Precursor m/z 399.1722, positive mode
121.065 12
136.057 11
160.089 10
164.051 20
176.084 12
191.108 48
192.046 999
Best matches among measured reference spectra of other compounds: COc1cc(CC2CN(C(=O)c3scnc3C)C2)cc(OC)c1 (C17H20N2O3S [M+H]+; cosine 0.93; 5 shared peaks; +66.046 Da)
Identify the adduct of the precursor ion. [M+H]+
Top-ranked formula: C22H23FN2O4
Report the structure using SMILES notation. COc1ccc(OC)c(C2CCCN2C(=O)c2cc3c(cc2F)NC(=O)CC3)c1
MS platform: Bruker timsTOF Pro 2
Which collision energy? 40 eV
Collision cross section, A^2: 185.6
